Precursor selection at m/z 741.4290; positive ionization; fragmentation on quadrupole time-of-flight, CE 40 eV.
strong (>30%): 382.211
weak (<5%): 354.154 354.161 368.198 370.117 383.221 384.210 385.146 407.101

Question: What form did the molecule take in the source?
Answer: [2M+Na]+
Question: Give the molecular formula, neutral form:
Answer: C20H29N3O3
